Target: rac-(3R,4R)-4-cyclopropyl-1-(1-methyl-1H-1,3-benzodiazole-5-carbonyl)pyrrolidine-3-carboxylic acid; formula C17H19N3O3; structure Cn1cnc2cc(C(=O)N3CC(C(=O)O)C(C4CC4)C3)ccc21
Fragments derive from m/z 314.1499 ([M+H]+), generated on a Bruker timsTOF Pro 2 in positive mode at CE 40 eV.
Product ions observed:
131.0610(17.3) 132.0686(10.6) 159.0558(100.0) 161.0716(5.6) 188.0826(3.5) 228.1142(14.9) 314.1511(39.0)
Ion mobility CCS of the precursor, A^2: 182.1
